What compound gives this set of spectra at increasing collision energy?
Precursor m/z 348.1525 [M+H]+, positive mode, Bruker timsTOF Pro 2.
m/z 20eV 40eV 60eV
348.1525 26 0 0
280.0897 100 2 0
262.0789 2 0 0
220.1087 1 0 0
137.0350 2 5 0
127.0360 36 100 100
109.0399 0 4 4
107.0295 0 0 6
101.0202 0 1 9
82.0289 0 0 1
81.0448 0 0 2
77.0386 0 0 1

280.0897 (C13H12F2N3O2+) is most intense at low collision energy but is overtaken by 127.0360 (C7H5F2+) at high collision energy.
fragments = 280.0897 C13H12F2N3O2+; 127.0360 C7H5F2+
formula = C18H19F2N3O2
smiles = COc1ccc(C(=O)N(Cc2cc(F)ccc2F)C2CCCC2)nn1
